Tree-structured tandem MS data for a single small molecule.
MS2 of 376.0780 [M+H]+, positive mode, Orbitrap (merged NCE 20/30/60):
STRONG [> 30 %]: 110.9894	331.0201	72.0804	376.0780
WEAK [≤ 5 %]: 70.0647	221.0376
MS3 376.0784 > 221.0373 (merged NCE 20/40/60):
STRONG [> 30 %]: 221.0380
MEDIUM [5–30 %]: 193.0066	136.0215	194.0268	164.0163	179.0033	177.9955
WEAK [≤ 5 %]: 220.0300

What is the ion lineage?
C17H18N3O3S2+ -(C7H9NOS)-> C10H9N2O2S+
- What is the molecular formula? C17H17N3O3S2
- Compound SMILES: N(CCN(C)C)(C(=O)c1cccs1)c1nc2cc3c(cc2s1)OCO3
